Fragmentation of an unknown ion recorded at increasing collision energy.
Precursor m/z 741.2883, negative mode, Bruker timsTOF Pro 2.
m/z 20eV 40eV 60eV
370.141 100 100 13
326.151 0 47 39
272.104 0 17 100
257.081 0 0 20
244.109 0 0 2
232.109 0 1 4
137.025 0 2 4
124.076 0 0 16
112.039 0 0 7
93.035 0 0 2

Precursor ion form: [2M-H]-. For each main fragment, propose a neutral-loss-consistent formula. 370.141 C19H20N3O5-; 326.151 C18H20N3O3-; 124.076 C7H10NO-. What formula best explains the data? C19H21N3O5. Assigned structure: Cc1oc(CN(C)C(=O)C2CC(=O)N(Cc3ccccn3)C2)cc1C(=O)O.
